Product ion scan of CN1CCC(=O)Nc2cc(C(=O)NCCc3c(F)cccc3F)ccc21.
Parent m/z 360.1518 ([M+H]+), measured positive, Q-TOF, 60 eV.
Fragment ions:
mzs: [75.0230, 92.0501, 94.0653, 101.0390, 106.0657, 107.0732, 119.0608, 120.0681, 121.0454, 121.0760, 129.0450, 132.0691, 133.0768, 135.0921, 141.0513, 147.0923, 203.0820]
intensities: [16, 11, 9, 100, 27, 36, 40, 22, 58, 7, 8, 9, 38, 25, 43, 8, 13]
ann: ["C6H3+", null, null, "C8H5+", "C7H8N+", "C7H9N+", "C7H7N2+", "C7H8N2+", "C8H6F+", "C7H9N2+", "C8H5N2+", null, null, "C8H11N2+", "C8H7F2+", null, "C11H11N2O2+"]
